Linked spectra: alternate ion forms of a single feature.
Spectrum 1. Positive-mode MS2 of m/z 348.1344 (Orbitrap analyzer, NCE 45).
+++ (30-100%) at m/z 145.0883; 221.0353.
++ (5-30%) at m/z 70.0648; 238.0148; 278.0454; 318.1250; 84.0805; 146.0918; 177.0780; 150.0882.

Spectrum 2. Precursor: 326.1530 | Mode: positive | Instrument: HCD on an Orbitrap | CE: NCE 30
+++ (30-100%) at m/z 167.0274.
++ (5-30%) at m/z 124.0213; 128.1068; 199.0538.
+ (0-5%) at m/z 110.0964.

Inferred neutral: 325.1452 from 348.1344 as [M+Na]+; 325.1457 from 326.1530 as [M+H]+
Question: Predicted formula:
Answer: C15H23N3O3S
Question: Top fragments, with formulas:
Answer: from the [M+H]+ precursor, 199.0538 C8H11N2O2S+; 167.0274 C7H7N2OS+; 128.1068 C7H14NO+; 124.0213 C6H6NS+; 110.0964 C7H12N+
Question: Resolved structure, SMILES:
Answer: COC(C)c1nc(CNC(=O)N2CCC3(CCO3)CC2)cs1
